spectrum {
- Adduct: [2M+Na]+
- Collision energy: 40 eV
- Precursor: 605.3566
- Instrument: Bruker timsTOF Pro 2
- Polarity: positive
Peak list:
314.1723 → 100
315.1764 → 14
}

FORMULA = C17H25NO3
FRAGMENTS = 314.1723 C17H25NNaO3+
